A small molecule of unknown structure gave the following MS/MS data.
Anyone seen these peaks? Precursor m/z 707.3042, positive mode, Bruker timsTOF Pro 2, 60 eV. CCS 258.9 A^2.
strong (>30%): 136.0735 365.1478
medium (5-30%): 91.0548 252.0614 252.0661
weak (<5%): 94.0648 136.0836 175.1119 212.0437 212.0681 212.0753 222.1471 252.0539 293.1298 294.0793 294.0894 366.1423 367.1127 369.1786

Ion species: [2M+Na]+. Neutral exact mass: 342.1580. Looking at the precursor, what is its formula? C38H44N4NaO8+. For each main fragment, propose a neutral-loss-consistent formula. 365.1478 C19H22N2NaO4+, 136.0735 C6H11NNaO+, 91.0548 C7H7+. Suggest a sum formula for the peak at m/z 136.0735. C6H11NNaO+. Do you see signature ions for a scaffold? 91.0548 = benzyl/tropylium. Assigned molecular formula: C19H22N2O4. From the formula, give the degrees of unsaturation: 10. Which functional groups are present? carboxylic acid; amide; benzene ring; pyridine. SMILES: CC(C)N(CCC(=O)O)C(=O)c1ccc(OCc2ccccc2)nc1.
